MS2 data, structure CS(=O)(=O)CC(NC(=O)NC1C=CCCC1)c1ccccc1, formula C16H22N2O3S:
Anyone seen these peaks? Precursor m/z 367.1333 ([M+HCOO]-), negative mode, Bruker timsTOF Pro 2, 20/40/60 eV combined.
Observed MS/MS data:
321.1257 3 C16H21N2O3S-
181.0320 4 C9H9O2S-
139.0882 55 C7H11N2O-
93.0012 8 C2H5O2S-
78.9867 100 CH3O2S-
63.9630 13 O2S-
CCS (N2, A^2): 188.3
